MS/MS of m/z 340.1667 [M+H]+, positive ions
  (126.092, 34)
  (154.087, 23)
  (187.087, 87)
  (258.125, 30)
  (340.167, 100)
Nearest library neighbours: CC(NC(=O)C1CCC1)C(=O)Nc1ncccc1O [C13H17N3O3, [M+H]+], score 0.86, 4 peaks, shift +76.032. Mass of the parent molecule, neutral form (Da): 339.1583. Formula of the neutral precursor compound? C19H21N3O3. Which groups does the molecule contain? amide; benzene ring; pyridine. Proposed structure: CC(NC(=O)C1CCC1)C(=O)Nc1cccc(Oc2ccncc2)c1. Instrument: Bruker timsTOF Pro 2. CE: 20 eV. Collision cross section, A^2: 194.9.
